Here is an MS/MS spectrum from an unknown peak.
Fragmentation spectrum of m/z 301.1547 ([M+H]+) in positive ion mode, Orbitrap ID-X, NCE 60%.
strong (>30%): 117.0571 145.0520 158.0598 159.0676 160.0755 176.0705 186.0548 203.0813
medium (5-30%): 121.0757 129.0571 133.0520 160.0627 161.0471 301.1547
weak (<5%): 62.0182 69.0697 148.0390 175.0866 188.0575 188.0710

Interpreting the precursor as [M+H]+ gives M = 301.1547 - 1.0073, i.e. 300.1474 Da.
Formula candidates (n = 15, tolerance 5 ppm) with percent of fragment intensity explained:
C17H20N2O3 +0.1 ppm, 99%
C8H22FN6O3P -0.3 ppm, 71%
C10H20N8OS -2.2 ppm, 82%
C17H20N2O3 was retained as the molecular formula: +0.1 ppm, RDBE 9, best fragment agreement.
Formulas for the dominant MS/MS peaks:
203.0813 C11H11N2O2+, loss of C6H10O
186.0548 C11H8NO2+, loss of C6H13NO
160.0755 C10H10NO+, loss of C7H11NO2
160.0627 C9H8N2O+, loss of C8H13O2
159.0676 C10H9NO+, loss of C7H12NO2
158.0598 C10H8NO+, loss of C7H13NO2
145.0520 C9H7NO+, loss of C8H14NO2
129.0571 C9H7N+, loss of C8H14NO3
117.0571 C8H7N+, loss of C9H14NO3
The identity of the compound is COc1ccc2nccc(C(=O)NCC3CCOCC3)c2c1, formula C17H20N2O3.
